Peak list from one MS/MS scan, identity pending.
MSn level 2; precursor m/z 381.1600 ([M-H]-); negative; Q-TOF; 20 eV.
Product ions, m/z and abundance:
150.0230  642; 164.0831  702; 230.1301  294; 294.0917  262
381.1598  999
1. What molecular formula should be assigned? C17H26N4O4S
2. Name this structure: 3-[3-(morpholine-4-sulfonyl)piperidine-1-carbonyl]-4,5,6,7-tetrahydro-2H-indazole
3. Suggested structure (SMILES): O=C(c1[nH]nc2c1CCCC2)N1CCCC(S(=O)(=O)N2CCOCC2)C1
